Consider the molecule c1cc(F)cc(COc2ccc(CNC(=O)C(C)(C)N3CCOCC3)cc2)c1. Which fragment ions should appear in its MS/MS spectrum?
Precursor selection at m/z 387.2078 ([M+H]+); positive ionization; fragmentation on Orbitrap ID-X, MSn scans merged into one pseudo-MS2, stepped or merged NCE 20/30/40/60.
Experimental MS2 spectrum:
m/e	relative abundance	Annotation
41.0386	0.03	C3H5+
42.0338	0.10	C2H4N+
44.0495	0.05	C2H6N+
56.0494	0.03	C3H6N+
57.0134	0.09
59.0291	0.03
63.0228	0.04	C5H3+
68.0494	0.03	C4H6N+
69.0572	0.04	C4H7N+
72.0807	0.03	C4H10N+
83.0290	0.18
84.0807	0.24	C5H10N+
109.0447	0.37	C7H6F+
116.1068	0.05	C6H14NO+
128.1068	1.00	C7H14NO+
215.0868	0.03	C14H12FO+
387.2079	0.04	C22H28FN2O3+
